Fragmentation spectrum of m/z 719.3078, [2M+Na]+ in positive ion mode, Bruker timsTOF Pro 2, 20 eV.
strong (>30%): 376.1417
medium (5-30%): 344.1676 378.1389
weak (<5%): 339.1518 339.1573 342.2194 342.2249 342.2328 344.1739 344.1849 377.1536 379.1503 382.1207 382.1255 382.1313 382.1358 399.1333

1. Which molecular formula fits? C20H20N4O2
